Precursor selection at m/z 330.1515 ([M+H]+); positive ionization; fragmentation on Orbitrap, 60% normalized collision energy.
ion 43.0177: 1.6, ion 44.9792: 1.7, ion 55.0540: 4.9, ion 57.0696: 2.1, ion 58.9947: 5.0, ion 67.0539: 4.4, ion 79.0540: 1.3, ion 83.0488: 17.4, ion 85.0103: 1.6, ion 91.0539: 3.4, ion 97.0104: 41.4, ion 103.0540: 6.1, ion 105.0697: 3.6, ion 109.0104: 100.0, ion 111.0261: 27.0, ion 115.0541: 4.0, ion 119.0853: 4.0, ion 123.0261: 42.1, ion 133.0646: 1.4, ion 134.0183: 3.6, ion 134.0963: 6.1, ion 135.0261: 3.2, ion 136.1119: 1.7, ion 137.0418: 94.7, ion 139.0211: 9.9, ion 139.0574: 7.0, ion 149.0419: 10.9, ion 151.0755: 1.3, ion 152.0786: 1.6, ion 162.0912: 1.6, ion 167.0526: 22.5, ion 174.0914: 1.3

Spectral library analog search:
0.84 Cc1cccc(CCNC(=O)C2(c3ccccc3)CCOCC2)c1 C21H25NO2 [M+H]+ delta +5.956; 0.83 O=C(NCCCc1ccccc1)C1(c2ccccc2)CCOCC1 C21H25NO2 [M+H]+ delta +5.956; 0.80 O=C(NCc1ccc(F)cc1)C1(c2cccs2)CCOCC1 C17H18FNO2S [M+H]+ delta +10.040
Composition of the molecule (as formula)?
C19H23NO2S
Assign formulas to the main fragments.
137.0418 C8H9S+; 123.0261 C7H7S+; 111.0261 C6H7S+; 109.0104 C6H5S+; 97.0104 C5H5S+
What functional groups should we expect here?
amide; benzene ring; thiophene
Suggested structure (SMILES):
Cc1cc(C)c(NC(=O)C2(c3cccs3)CCOCC2)c(C)c1
